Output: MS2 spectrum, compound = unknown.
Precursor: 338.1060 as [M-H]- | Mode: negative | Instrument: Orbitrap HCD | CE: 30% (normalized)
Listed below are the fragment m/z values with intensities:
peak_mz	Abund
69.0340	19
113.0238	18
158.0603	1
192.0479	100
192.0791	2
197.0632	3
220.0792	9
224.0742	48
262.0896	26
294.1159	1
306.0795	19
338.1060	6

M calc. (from [M-H]-): 338.1060 + 1.0073 = 339.1133 Da
Neutral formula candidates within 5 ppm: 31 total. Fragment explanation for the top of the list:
C13H19F2NO7 +0.9 ppm, 100%
C16H21NO5S -2.3 ppm, 100%
C14H15F2N5O3 -3.0 ppm, 100%
Fragments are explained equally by C16H21NO5S and C13H19F2NO7; identified formula C16H21NO5S (-2.3 ppm, RDBE 7).
Explained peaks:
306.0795 C15H16NO4S-, loss of methanol (CH4O)
262.0896 C14H16NO2S-, loss of C2H4O3
224.0742 C11H14NO2S-, loss of C5H6O3
220.0792 C12H14NOS-, loss of C4H6O4
197.0632 C10H13O2S-, loss of C6H7NO3
192.0479 C10H10NOS-, loss of C6H10O4
113.0238 C5H5O3-, loss of C11H15NO2S
69.0340 C4H5O-, loss of C12H15NO4S
Structural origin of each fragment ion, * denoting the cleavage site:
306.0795 *C(=O)c1c(NC(=O)CCCC(=O)O)sc2c1CCCCC2
224.0742 *Nc1sc2c(c1C(=O)OC)CCCCC2
220.0792 *CCC(=O)Nc1sc2c(c1*)CCCCC2
197.0632 *OC(=O)c1c(*)sc2c1CCCCC2
Match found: C16H21NO5S / N(C(=O)CCCC(=O)O)c1sc2c(c1C(=O)OC)CCCCC2
